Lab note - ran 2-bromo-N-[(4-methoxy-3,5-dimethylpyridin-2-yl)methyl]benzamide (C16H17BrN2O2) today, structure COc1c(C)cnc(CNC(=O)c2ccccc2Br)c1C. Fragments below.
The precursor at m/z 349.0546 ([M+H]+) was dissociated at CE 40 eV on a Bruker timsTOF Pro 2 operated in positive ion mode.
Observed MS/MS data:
77.039 3, 91.055 2, 93.070 9, 120.081 37, 150.092 30, 154.949 18, 182.944 100
